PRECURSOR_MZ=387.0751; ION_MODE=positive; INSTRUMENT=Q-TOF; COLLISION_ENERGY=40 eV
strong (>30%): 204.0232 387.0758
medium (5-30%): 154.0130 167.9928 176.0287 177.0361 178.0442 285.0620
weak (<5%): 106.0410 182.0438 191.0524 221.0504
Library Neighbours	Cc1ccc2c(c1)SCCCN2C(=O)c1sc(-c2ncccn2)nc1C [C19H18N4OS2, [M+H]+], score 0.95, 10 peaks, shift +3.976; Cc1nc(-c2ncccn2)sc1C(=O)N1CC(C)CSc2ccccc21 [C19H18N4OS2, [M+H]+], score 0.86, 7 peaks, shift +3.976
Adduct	[M+H]+
Formula	C18H15FN4OS2
Fragments	285.0620 C14H10FN4S+; 204.0232 C9H6N3OS+; 177.0361 C10H9OS+; 154.0130 C7H5FNS+
Smiles	Cc1nc(-c2ncccn2)sc1C(=O)N1CCCSc2ccc(F)cc21
